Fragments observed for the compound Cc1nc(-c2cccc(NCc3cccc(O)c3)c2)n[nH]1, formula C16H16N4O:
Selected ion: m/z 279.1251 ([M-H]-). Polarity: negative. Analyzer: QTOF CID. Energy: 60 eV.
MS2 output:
90.0349:58[C6H4N-] 102.0357:14[C7H4N-] 106.0441:4[C7H6O-] 117.0466:100 145.0647:61 171.0696:4[C9H7N4-] 172.0743:21 173.0817:2
CCS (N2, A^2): 163.9
